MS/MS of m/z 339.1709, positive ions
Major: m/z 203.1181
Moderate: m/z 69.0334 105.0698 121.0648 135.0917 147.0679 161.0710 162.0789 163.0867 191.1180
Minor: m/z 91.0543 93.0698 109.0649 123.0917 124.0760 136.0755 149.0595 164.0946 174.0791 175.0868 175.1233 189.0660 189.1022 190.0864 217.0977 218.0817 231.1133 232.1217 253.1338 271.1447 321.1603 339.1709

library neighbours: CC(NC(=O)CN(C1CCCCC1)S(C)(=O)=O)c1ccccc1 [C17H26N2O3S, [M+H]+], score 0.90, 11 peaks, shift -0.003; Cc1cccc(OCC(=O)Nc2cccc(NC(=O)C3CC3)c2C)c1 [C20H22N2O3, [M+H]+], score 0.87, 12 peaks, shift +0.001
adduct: [M+H]+
neutral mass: 338.1630
formula: C20H22N2O3
fragments: 203.1181 C12H15N2O+; 191.1180 C11H15N2O+; 163.0867 C9H11N2O+; 162.0789 C9H10N2O+; 161.0710 C9H9N2O+; 147.0679 C9H9NO+; 135.0917 C8H11N2+; 121.0648 C8H9O+
rdbe: 11
smiles: Cc1ccc(NC(=O)COc2ccccc2C)cc1NC(=O)C1CC1
name: N-(2-methyl-5-{[(2-methylphenoxy)acetyl]amino}phenyl)cyclopropanecarboxamide
instrument: Orbitrap ID-X
collision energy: 30% (normalized)
